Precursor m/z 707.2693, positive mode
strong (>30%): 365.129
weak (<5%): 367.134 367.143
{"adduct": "[2M+Na]+", "formula": "C19H22N2O2S", "instrument": "Bruker timsTOF Pro 2", "collision_energy": "40 eV", "ccs": "259.3"}
